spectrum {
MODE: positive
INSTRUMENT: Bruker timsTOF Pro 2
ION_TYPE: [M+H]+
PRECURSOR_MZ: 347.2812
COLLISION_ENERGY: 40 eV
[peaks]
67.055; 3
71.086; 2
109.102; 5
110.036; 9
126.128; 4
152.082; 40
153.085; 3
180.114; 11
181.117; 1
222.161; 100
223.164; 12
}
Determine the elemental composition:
C20H34N4O
Structure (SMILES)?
CC(C)CCn1ncc(NC(=O)N2CCCC2C2CCC2)c1C(C)C
